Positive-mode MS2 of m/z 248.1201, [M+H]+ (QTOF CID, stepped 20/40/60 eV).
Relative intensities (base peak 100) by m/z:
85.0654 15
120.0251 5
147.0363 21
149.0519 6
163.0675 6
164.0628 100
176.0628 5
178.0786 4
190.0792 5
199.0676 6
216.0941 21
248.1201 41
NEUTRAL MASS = 247.1121
NEUTRAL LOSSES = CH4O (methanol) to 216.0941
FORMULA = C13H14FN3O
SMILES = COC1(C)CC1Nc1ncnc2ccc(F)cc12
